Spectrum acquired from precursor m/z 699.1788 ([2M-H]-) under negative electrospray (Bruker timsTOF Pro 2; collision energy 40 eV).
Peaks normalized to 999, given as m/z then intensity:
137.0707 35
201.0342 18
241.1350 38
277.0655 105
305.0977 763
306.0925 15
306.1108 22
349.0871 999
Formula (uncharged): C16H18N2O5S. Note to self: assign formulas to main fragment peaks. 277.0655 C13H13N2O3S-, 137.0707 C7H9N2O-. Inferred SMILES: CCn1cccc(NS(=O)(=O)c2cc(C)c(C)c(C(=O)O)c2)c1=O.
